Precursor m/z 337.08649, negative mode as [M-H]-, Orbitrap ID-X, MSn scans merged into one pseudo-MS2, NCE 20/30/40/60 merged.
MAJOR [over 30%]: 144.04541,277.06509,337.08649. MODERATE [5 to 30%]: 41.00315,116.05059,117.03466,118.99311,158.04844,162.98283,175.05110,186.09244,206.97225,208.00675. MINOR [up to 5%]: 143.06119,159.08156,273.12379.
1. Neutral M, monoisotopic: 338.0936
2. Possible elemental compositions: C15H18N2O5S (+0.4 ppm), C13H20FO7P (+2.1 ppm), C8H13ClF2N10O (+2.2 ppm), C12H22ClF3O3S (+2.2 ppm), C16H19FN2OS2 (+4.4 ppm); 51 CHNOPSFCl formulas within 5 ppm
3. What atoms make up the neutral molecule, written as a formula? C15H18N2O5S
4. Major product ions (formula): 277.06509 C13H13N2O3S-; 208.00675 C9H6NO3S-; 144.04541 C9H6NO-; 116.05059 C8H6N-; 41.00315 C2HO-
5. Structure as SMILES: COC(=O)C(NS(=O)(=O)c1cnc(-c2ccccc2)o1)C(C)C
